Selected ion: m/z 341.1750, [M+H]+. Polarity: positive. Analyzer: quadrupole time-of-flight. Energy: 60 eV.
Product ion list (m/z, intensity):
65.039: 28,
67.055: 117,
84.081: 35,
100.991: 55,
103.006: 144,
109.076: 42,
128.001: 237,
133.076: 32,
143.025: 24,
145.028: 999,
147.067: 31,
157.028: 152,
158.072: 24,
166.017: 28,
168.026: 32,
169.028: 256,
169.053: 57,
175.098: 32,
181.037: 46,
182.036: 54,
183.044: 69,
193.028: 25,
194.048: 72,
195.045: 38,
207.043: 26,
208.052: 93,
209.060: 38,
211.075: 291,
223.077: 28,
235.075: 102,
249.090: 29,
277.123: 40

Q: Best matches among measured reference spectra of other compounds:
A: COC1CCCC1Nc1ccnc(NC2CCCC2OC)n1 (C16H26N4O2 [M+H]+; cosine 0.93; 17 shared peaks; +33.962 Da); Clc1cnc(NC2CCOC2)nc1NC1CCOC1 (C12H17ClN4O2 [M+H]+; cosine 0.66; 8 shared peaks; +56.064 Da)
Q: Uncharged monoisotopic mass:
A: 340.1666
Q: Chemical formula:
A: C16H25ClN4O2
Q: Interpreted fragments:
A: 157.028 C5H6ClN4+; 145.028 C4H6ClN4+; 128.001 C4H3ClN3+
Q: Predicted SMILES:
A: COC1CCCC1Nc1ncc(Cl)c(NC2CCCC2OC)n1
